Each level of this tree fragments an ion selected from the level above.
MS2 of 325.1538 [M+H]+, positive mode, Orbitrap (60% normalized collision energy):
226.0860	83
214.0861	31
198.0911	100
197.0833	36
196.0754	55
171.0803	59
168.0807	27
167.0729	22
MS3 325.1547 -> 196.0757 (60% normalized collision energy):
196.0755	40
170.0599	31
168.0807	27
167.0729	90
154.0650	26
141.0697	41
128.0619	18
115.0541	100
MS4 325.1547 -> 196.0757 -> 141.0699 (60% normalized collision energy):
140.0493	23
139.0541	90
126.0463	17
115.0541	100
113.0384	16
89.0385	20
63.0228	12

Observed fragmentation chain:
C19H21N2O3+ -(C6H11NO2)-> C13H10NO+ -(C2HNO)-> C11H9+
formula	C19H20N2O3
smiles	O=C(c1cncc(-c2ccc3c(c2)CCO3)c1)N1CCCC1CO
